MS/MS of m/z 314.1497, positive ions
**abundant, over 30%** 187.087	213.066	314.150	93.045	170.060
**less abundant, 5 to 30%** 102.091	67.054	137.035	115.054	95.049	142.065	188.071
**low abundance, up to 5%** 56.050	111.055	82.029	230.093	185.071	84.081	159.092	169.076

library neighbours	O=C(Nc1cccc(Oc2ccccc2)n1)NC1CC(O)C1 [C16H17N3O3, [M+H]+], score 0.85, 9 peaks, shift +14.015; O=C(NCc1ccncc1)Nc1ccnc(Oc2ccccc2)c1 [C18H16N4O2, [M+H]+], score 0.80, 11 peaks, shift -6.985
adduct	[M+H]+
formula	C17H19N3O3
rdbe	10
smiles	O=C(NCC1CC(O)C1)Nc1cccc(Oc2ccccc2)n1
instrument	Orbitrap ID-X
collision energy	NCE 20/30/60 merged
